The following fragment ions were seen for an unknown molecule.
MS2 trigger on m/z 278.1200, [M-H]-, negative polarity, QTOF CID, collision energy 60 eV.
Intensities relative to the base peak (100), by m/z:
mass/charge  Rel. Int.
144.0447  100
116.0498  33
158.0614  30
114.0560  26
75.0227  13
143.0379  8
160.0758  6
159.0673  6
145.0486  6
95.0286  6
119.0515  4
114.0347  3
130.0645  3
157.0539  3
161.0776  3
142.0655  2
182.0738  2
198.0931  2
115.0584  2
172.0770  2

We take [M-H]-, so the intact neutral weighs 278.1200 + 1.0073 = 279.1273 Da.
A 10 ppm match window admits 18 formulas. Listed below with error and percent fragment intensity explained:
C15H18FNO3 +0.7 ppm, 98%
C18H17NO2 +4.8 ppm, 94%
C15H21NO2S -7.2 ppm, 95%
m/z 95.0286 -> C6H4F- (from C15H18FNO3); no match within C15H21NO2S.
Of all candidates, C15H18FNO3 explains the product ions best (+0.7 ppm, RDBE 7).
The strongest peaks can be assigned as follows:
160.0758 C10H10NO-, loss of C5H7FO2
158.0614 C10H8NO-, loss of C5H9FO2
144.0447 C9H6NO-, loss of C6H11FO2
143.0379 C9H5NO-, loss of C6H12FO2
114.0560 C5H8NO2-, loss of C10H9FO
95.0286 C6H4F-, loss of C9H13NO3
75.0227 C6H3-, loss of C9H14FNO3
Structural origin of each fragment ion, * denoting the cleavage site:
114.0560 *N1CCC(C(=O)O)C1
95.0286 *c1ccccc1F
75.0227 *c1ccccc1*
This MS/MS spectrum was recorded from CC(CC(=O)N1CCC(C(=O)O)C1)c1ccccc1F, which has the formula C15H18FNO3.
